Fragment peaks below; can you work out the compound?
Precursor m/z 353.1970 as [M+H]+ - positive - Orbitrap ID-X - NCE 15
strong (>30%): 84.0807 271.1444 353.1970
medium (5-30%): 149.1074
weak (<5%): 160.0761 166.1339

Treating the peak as [M+H]+ leaves a neutral of 353.1970 - 1.0073 = 352.1897 Da.
Candidates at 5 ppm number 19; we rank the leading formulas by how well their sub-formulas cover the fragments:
C20H24N4O2 -0.6 ppm, 100%
C11H26FN8O2P -0.9 ppm, 100%
C15H25ClN8 +1.9 ppm, 100%
Both C20H24N4O2 and C15H25ClN8 annotate the same product ions, yet the formula is C20H24N4O2 (-0.6 ppm, RDBE 11).
Taking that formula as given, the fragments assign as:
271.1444 C16H19N2O2+, loss of C4H6N2
166.1339 C9H16N3+, loss of C11H9NO2
160.0761 C10H10NO+, loss of C10H15N3O
149.1074 C9H13N2+, loss of C11H12N2O2
84.0807 C5H10N+, loss of C15H15N3O2; tetrahydropyridinium (piperidine type)
Portions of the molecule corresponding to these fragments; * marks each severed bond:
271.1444 *C1CCCCN1C(=O)Cc1c[nH]c2ccc(OC)cc12
166.1339 *N1CCCCC1c1ccnn1C
160.0761 *Cc1c[nH]c2ccc(OC)cc12
149.1074 *CCCCC(*)c1ccnn1C
Our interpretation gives 2-(5-methoxy-1H-indol-3-yl)-1-[2-(1-methyl-1H-pyrazol-5-yl)piperidin-1-yl]ethan-1-one (C20H24N4O2): c1(OC)ccc2[nH]cc(CC(=O)N3CCCCC3c3ccnn3C)c2c1
No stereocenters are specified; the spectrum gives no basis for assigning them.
